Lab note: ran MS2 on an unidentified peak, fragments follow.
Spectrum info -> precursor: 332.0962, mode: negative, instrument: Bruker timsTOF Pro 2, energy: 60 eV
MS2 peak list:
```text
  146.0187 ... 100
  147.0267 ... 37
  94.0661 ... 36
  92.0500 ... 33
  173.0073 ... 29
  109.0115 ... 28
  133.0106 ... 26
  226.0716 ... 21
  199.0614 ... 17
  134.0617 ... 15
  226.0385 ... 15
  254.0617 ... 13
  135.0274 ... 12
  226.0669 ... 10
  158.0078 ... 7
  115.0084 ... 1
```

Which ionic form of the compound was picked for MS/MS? [M-H]-. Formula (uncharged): C17H19NO4S. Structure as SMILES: COCC1(C(=O)O)CCN(C(=O)Cc2csc3ccccc23)C1.
